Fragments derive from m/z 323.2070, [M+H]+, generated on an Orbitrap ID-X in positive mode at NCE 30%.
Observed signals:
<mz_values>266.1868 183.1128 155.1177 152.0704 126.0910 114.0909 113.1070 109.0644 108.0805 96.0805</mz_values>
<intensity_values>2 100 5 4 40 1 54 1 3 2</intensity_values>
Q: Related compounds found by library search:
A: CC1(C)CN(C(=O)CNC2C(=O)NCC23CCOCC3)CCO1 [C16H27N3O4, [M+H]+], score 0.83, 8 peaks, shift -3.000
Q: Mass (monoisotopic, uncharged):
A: 322.2005
Q: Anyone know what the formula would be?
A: C16H26N4O3
Q: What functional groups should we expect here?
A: lactam; secondary amine
Q: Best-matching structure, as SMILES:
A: C(C)(C)CCc1noc(CNC2C(=O)NCC23CCOCC3)n1
